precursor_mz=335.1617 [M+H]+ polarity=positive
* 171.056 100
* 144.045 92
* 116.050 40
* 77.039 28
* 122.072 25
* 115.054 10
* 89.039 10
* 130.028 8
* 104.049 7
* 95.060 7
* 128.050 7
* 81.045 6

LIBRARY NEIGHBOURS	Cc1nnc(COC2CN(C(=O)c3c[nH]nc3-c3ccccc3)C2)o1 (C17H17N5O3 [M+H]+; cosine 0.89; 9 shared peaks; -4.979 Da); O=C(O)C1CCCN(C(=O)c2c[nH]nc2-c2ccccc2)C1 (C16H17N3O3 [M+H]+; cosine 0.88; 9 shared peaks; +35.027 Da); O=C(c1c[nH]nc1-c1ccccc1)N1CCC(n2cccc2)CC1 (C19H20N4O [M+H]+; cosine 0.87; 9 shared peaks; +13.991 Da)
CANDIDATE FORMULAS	C20H21F3O (-0.1 ppm), C18H18N6O (+0.6 ppm), C14H23FN2O6 (+1.2 ppm); 49 CHNOPSFCl formulas within 10 ppm
FORMULA	C18H18N6O
FRAGMENTS	171.056 C10H7N2O+; 122.072 C6H8N3+; 77.039 C6H5+
SMILES	O=C(c1c[nH]nc1-c1ccccc1)N1CCN(c2cnccn2)CC1
INSTRUMENT	Bruker timsTOF Pro 2
COLLISION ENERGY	60 eV
CCS	170.3
